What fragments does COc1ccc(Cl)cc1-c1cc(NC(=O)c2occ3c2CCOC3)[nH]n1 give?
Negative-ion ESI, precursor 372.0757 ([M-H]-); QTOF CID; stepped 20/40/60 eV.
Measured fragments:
372.075  100; 232.999  46; 248.023  39; 299.046  11; 298.038  9; 314.070  6; 342.064  4
